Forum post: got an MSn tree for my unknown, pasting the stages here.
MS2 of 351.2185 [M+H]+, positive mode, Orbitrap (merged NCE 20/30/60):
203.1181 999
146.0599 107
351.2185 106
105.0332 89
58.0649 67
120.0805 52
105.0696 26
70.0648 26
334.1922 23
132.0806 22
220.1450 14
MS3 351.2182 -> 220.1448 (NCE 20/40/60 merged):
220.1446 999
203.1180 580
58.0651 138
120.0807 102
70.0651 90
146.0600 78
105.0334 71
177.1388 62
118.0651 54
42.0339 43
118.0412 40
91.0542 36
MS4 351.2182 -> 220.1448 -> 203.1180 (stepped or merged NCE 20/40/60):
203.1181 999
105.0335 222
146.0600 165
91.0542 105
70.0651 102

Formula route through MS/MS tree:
C21H27N4O+ -(C9H9N)-> C12H18N3O+ -(H3N)-> C12H15N2O+
FORMULA	C21H26N4O
SMILES	CN1CCN(c2ccc(C(=O)Nc3ccc(C4CC4N)cc3)cc2)CC1
